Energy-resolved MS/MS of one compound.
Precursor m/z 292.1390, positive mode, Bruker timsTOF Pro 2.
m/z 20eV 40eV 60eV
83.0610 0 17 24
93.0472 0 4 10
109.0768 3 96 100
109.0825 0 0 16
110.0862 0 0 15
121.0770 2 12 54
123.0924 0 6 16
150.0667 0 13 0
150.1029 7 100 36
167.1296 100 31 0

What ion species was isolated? [M+H]+
Give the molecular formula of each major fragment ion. 167.1296 C8H15N4+; 150.1029 C8H12N3+; 150.0667 C7H8N3O+; 83.0610 C4H7N2+
Molecular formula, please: C11H16F3N5O
What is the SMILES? Cn1cnc(C2CN(C(=O)NCC(F)(F)F)CC2N)c1
